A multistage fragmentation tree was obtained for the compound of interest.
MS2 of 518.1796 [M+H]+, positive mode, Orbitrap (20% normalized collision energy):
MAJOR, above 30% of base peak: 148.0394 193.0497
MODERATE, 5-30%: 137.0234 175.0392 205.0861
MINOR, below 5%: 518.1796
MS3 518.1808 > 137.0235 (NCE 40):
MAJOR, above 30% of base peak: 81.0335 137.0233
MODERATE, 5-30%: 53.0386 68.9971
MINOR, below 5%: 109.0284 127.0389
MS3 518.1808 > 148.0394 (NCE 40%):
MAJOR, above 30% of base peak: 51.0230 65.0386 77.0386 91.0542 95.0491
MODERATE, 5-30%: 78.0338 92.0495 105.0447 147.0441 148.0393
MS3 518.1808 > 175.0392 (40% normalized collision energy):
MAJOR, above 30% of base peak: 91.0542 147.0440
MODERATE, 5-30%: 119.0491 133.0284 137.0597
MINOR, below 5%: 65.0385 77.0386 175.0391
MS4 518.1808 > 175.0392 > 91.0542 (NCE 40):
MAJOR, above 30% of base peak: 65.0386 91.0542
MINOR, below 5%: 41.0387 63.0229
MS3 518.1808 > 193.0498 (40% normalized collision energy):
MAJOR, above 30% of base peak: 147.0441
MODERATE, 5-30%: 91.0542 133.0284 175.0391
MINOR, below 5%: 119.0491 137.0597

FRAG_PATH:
C29H28NO8+ -(C22H23NO5)-> C7H5O3+
C29H28NO8+ -(C21H22O6)-> C8H6NO2+
C29H28NO8+ -(C19H21NO5)-> C10H7O3+ -(C3O3)-> C7H7+
C29H28NO8+ -(C19H19NO4)-> C10H9O4+
- What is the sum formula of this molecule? C29H27NO8
- Class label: Benzene and substituted derivatives / Benzophenones
- Structure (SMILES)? O=C(O)CCc1cc(C(=O)c2ccc(OC3CCCC3)cc2O)ccc1OCc1ccc2c(=O)[nH]oc2c1
